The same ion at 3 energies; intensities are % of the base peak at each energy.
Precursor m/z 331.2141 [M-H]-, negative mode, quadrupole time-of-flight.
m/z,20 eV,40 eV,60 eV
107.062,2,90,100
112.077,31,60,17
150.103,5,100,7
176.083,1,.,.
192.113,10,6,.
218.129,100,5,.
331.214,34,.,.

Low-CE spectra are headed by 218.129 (C12H16N3O-); high-CE spectra are headed by 107.062 (C6H7N2-).
1. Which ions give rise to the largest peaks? 218.129 C12H16N3O-, 192.113 C10H14N3O-, 150.103 C8H12N3-, 112.077 C6H10NO-, 107.062 C6H7N2-
2. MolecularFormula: C18H28N4O2
3. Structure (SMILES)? Cc1cccc(NCCNC(=O)CC(C)NC(=O)C2CCCC2)n1
